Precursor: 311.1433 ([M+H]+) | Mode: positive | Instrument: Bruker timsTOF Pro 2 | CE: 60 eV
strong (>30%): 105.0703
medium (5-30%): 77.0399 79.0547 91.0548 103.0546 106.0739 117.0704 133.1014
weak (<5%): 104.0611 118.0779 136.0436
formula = C15H22N2O3S
smiles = CCc1ccc(C(C)NC(=O)N2CCS(=O)(=O)CC2)cc1
